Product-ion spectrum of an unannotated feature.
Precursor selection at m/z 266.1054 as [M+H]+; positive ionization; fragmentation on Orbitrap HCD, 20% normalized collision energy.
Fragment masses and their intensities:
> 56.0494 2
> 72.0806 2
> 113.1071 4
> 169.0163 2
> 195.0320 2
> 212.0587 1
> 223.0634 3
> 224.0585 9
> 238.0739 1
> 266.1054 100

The [M+H]+ assignment implies a neutral mass of 266.1054 - 1.0073 = 265.0981 Da.
Taking C13H16ClN3O from the 10 candidates at 5 ppm (-0.3 ppm error, RDBE 7).
With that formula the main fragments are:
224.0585 C10H11ClN3O+, loss of C3H6
113.1071 C6H13N2+, loss of C7H4ClNO
Pieces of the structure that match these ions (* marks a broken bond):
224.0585 *CN(CCN*)c1nc2cc(Cl)ccc2o1
113.1071 *N1CCNC(C)CC1
We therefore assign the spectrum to CC1CCN(c2nc3cc(Cl)ccc3o2)CCN1, a compound of formula C13H16ClN3O.
